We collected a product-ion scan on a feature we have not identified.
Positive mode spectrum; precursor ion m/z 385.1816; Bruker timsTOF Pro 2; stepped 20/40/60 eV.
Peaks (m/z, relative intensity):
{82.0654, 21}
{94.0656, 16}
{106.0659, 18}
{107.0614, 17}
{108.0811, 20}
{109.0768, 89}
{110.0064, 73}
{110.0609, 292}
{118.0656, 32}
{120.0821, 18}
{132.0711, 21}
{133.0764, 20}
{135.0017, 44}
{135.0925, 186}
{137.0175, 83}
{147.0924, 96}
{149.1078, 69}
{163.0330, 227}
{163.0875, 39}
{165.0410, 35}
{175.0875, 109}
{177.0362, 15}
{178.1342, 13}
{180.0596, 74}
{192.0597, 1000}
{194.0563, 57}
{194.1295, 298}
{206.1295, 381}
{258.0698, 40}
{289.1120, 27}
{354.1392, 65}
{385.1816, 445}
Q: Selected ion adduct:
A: [M+H]+
Q: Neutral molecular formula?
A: C19H24N6OS
Q: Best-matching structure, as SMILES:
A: CCc1nc(NCC2CC(=O)N(C)C2c2cnn(C)c2C)c2ccsc2n1
